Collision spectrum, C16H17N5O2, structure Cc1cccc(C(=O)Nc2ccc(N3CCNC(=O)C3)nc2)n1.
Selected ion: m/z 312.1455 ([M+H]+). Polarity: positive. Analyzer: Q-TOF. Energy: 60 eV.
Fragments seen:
peak_mz,height
162.067,1000
94.066,468
119.025,276
148.051,261
92.050,178
136.052,170
160.052,159
135.056,65
78.034,43
93.057,31
134.071,27
145.040,27
91.030,27
107.061,26
65.039,21
